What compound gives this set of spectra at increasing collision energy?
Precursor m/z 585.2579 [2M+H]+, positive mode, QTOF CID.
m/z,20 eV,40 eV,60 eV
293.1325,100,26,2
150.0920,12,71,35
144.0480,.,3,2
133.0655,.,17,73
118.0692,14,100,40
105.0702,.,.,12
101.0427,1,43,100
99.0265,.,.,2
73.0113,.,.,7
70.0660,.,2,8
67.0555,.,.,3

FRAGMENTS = 150.0920 C9H12NO+; 133.0655 C9H9O+; 118.0692 C5H12NS+; 105.0702 C8H9+; 101.0427 C5H9S+
FORMULA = C15H20N2O2S
SMILES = CSC1(CNC(=O)NC2COc3ccccc3C2)CC1
NAME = 1-(3,4-dihydro-2H-1-benzopyran-3-yl)-3-{[1-(methylsulfanyl)cyclopropyl]methyl}urea
